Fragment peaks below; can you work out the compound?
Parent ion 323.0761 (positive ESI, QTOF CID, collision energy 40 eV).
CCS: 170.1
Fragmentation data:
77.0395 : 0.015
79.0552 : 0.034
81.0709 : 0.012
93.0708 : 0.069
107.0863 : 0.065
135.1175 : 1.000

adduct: [M+H]+
neutral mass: 322.0681
precursor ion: C15H20BrN2O+
fragments: 135.1175 C10H15+; 107.0863 C8H11+; 93.0708 C7H9+
formula: C15H19BrN2O
rdbe: 7
groups: amide; aryl bromide
smiles: O=C(NC12CC3CC(CC(C3)C1)C2)c1cc(Br)c[nH]1
